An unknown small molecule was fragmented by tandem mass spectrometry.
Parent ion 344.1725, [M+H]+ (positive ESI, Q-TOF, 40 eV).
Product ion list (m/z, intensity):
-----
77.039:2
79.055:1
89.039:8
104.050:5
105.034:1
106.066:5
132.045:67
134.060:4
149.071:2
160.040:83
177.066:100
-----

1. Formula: C17H21N5O3
2. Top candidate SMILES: Cc1noc(C2CCN(C(=O)c3ccc(CNC(N)=O)cc3)CC2)n1
